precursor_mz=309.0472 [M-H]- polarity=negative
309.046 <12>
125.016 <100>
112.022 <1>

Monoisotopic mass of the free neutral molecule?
310.0543
Formula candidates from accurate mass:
C14H15ClN2O2S (+0.6 ppm), C14H12ClF5 (-0.9 ppm), C11H16ClFN2O3S (-3.0 ppm), C9H16Cl2N6S (+3.4 ppm), C9H10ClF3N6O (-3.9 ppm); 80 CHNOPSFCl formulas within 10 ppm
Based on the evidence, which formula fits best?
C14H15ClN2O2S
Which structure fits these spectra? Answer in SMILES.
Cc1ncc(CN(C)Cc2c(Cl)cccc2C(=O)O)s1
Which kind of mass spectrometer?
Bruker timsTOF Pro 2
Energy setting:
20 eV
Collision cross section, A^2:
184.2
